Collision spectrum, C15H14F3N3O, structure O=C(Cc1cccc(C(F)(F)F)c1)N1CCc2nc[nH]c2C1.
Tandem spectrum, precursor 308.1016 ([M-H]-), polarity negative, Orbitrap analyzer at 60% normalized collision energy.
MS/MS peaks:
major | 41.9980 [CNO-] / 93.0451 [C5H5N2-] / 159.0417
moderate | 122.0719 [C6H8N3-]
